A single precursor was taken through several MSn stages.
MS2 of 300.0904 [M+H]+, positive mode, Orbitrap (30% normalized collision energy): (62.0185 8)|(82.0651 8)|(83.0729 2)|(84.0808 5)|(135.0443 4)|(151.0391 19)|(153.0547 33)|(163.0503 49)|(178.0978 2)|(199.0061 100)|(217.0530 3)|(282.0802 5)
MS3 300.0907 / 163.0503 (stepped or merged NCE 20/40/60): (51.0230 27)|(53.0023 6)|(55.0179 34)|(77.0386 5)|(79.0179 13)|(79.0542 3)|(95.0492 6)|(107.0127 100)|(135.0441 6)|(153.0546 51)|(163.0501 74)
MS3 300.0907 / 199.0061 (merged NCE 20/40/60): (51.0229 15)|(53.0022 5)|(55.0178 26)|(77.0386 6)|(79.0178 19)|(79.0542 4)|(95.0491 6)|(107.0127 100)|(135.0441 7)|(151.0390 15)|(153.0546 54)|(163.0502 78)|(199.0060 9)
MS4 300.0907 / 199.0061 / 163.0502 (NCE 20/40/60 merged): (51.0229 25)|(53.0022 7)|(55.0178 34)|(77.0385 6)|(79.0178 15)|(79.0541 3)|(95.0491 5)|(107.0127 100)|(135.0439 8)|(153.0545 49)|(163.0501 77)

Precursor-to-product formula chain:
C13H18NO5S+, minus C5H11NO gives C8H7O4S+
formula: C13H17NO5S
smiles: CC1(O)CCN(S(=O)(=O)c2ccc3c(c2)OCCO3)C1
